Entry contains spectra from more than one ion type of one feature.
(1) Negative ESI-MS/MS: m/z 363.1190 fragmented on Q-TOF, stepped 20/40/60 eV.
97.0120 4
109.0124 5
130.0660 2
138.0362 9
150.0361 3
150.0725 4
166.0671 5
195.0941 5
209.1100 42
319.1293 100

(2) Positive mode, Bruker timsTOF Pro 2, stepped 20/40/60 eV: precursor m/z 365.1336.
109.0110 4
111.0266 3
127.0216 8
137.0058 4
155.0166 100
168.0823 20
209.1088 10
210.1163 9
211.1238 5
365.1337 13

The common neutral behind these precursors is 364.1263 from 363.1190 as [M-H]-; 364.1263 from 365.1336 as [M+H]+.
Composition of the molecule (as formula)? C18H21FN2O3S. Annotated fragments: from the [M+H]+ precursor, 211.1238 C11H16FN2O+, 209.1088 C11H14FN2O+, 168.0823 C9H11FNO+, 155.0166 C7H7O2S+, 127.0216 C6H7OS+. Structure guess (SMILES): COc1cc(N2CCN(Cc3cc(C(=O)O)sc3C)CC2)ccc1F. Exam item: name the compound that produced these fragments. 4-{[4-(4-fluoro-3-methoxyphenyl)piperazin-1-yl]methyl}-5-methylthiophene-2-carboxylic acid.
